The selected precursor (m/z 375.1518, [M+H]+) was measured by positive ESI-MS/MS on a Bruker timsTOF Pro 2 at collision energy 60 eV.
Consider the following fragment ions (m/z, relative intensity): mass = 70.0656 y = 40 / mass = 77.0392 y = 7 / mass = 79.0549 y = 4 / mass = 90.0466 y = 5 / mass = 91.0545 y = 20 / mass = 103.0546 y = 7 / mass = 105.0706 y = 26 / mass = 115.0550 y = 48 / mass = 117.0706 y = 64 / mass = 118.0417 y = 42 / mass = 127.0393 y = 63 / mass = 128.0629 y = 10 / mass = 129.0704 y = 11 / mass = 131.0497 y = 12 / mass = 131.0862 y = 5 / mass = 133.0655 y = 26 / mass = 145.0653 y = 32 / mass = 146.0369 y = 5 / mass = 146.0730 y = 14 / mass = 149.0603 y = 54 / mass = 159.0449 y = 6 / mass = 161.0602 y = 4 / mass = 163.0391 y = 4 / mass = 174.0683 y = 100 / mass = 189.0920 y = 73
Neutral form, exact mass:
374.1442
Which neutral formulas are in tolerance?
C20H20F2N2O3 (+0.9 ppm), C10H27ClN8OS2 (+2.0 ppm), C16H24F5O2P (+3.0 ppm), C17H27ClN2O3S (+3.8 ppm), C10H24FN6O6P (-9.0 ppm); 101 CHNOPSFCl formulas within 10 ppm
Neutral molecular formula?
C20H20F2N2O3
Which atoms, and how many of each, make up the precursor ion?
C20H21F2N2O3+
Main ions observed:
146.0730 C10H10O+, 145.0653 C10H9O+, 118.0417 C8H6O+, 91.0545 C7H7+, 70.0656 C4H8N+
Structurally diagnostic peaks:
91.0545 = benzyl/tropylium; 70.0656 = pyrrolinium (proline/pyrrolidine immonium)
Functional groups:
urea; benzene ring; pyrrolidine; aryl fluoride
Give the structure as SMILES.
O=C(NCc1cc(F)ccc1F)N1CCCC1c1cccc2c1OCCO2
